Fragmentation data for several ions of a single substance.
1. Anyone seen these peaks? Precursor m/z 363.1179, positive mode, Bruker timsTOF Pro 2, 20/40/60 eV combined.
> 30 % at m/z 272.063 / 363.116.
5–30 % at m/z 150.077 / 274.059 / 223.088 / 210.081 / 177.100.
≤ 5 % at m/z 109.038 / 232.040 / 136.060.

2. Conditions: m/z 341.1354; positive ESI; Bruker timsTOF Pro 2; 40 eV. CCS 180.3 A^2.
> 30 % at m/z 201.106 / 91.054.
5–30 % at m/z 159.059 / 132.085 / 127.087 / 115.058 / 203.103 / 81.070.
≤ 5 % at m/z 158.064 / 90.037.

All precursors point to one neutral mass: 340.1287 from 363.1179 as [M+Na]+; 340.1281 from 341.1354 as [M+H]+.
Determine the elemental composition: C16H24N2O2S2
Product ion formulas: from the [M+Na]+ precursor, 272.063 C9H17N2NaO2S2+, 223.088 C9H16N2NaOS+, 210.081 C10H14N2OS+, 177.100 C8H14N2NaO+, 150.077 C6H11N2NaO+
Identify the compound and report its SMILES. CC1CN(C(=O)NCCS(=O)Cc2ccccc2)CC(C)S1
